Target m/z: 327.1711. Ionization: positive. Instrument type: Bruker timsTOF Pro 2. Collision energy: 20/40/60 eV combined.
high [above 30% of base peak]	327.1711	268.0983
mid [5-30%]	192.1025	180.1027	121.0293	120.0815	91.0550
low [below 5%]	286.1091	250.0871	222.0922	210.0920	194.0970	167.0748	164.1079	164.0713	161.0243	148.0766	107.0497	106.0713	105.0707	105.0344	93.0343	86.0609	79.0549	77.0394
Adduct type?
[M+H]+
Q: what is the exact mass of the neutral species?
326.1630
Which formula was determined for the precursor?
C19H23N2O3+
Label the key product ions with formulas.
268.0983 C16H14NO3+, 192.1025 C11H14NO2+, 180.1027 C10H14NO2+, 121.0293 C7H5O2+, 120.0815 C8H10N+
m/z 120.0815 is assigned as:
C8H10N+
Determine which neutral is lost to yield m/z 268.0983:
C3H9N
Elemental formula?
C19H22N2O3
SMILES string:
CCN(C)C(=O)c1cccc(OCC(=O)Nc2ccc(C)cc2)c1
